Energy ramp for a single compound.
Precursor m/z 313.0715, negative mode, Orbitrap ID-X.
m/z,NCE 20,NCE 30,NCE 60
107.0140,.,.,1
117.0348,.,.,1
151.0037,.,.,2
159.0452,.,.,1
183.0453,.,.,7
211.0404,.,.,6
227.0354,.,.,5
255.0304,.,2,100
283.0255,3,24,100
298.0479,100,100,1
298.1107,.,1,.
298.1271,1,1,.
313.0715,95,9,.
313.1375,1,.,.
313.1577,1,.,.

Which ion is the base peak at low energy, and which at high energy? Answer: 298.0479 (C16H10O6-) and 283.0255 (C15H7O6-), respectively.
1. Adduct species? [M-H]-
2. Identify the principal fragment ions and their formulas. 298.0479 C16H10O6-, 283.0255 C15H7O6-, 255.0304 C14H7O5-
3. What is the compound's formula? C17H14O6
4. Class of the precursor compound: Flavonoids
5. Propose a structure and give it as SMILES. COc1cc(O)c2c(=O)c(OC)c(-c3ccc(O)cc3)oc2c1
6. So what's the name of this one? Kumatakenin
7. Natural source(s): Glycyrrhiza glabra, Chiliadenus iphionoides, Glycyrrhiza aspera, Cistus laurifolius and others
